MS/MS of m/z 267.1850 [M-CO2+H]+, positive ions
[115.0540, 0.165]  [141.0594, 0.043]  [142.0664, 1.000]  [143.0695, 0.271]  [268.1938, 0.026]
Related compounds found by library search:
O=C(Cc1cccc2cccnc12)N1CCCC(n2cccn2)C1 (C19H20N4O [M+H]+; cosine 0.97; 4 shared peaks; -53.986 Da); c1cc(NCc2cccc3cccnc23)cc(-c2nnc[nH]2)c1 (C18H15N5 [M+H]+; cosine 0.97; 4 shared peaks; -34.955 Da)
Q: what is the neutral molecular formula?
C19H22N2O2
Inferred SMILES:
OC(=O)C1CC2CCCCC2N1Cc1cccc2cccnc12
Which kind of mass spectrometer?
Bruker timsTOF Pro 2
CE:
40 eV
Collision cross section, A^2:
159.4
